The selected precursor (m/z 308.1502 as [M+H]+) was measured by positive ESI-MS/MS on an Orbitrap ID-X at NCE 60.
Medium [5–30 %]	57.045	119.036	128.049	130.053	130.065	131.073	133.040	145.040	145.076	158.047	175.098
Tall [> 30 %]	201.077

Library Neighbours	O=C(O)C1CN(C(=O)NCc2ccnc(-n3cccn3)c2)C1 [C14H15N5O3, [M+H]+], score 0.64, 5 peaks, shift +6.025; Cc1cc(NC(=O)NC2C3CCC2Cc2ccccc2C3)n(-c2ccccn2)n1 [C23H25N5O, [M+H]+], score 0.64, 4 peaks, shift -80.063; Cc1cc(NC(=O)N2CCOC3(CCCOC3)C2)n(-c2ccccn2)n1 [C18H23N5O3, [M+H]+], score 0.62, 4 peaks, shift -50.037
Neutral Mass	307.1433
Candidate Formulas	C17H25NS2 (+0.3 ppm), C13H22FNO6 (-0.6 ppm), C9H18F5N5O (-0.7 ppm), C17H17N5O (-1.3 ppm), C16H21NO5 (+3.1 ppm); 12 CHNOPSFCl formulas within 5 ppm
Formula	C17H17N5O
Groups	urea; benzene ring
Smiles	Cc1cn(-c2ccc(NC(=O)Nc3ccccc3C)cc2)nn1
Name	DDX3-IN-1
